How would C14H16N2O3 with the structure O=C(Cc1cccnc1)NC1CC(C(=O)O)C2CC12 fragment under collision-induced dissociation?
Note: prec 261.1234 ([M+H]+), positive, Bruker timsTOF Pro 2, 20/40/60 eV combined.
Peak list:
261.124 100 C14H17N2O3+
215.118 9 C13H15N2O+
137.071 84 C7H9N2O+
120.045 58 C7H6NO+
93.057 58 C6H7N+
92.050 28 C6H6N+
81.070 7 C6H9+
79.054 38 C6H7+
77.039 20 C6H5+
CCS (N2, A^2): 166.4
